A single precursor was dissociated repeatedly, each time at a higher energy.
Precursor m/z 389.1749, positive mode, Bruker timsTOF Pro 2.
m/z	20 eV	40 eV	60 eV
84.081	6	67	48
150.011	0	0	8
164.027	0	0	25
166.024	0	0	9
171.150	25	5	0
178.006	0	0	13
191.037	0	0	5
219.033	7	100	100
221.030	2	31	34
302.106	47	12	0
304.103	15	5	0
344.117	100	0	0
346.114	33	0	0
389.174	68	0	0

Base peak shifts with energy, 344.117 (C18H19ClN3O2+) first, then 219.033 (C11H8ClN2O+) at the top of the ramp.
Which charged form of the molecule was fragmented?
[M+H]+
What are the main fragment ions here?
344.117 C18H19ClN3O2+, 302.106 C16H17ClN3O+, 219.033 C11H8ClN2O+, 171.150 C9H19N2O+, 84.081 C5H10N+
Proposed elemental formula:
C20H25ClN4O2
Deduced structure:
CCNC(=O)CC1CCCCN1C(=O)c1nc(-c2cccc(Cl)c2)[nH]c1C
Identify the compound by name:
2-{1-[2-(3-chlorophenyl)-5-methyl-1H-imidazole-4-carbonyl]piperidin-2-yl}-N-ethylacetamide
